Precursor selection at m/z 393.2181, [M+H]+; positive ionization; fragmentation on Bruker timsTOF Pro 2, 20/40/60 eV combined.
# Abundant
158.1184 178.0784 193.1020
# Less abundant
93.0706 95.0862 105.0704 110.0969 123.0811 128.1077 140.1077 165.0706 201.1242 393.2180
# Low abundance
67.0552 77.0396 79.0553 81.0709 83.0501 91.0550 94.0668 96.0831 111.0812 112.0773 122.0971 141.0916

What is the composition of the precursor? C24H29N2O3+. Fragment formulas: 193.1020 C15H13+, 178.0784 C14H10+, 158.1184 C8H16NO2+, 140.1077 C8H14NO+, 128.1077 C7H14NO+. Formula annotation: C24H28N2O3. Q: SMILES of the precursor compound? O=C(NCC12CC(CO)(CCO1)C2)NC1CCc2ccc(-c3ccccc3)cc21.
